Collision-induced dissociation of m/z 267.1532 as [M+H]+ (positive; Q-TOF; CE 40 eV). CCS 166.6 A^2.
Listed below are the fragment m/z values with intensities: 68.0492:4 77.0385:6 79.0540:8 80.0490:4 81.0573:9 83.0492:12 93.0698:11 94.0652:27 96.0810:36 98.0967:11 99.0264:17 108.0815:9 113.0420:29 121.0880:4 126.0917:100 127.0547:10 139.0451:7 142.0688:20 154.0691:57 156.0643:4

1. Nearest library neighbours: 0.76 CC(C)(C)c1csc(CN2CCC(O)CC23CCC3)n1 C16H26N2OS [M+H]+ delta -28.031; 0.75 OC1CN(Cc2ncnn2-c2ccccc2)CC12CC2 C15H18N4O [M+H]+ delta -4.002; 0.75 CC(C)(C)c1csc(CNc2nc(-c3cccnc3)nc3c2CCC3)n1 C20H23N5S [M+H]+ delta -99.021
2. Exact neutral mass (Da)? 266.1453
3. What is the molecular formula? C14H22N2OS
4. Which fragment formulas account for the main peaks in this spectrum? 154.0691 C8H12NS+; 142.0688 C7H12NS+; 126.0917 C7H12NO+; 98.0967 C6H12N+; 96.0810 C6H10N+; 94.0652 C6H8N+; 93.0698 C7H9+; 83.0492 C5H7O+
5. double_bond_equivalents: 5
6. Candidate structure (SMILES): OC1(C2CC2)CN(Cc2nc(C(C)(C)C)cs2)C1
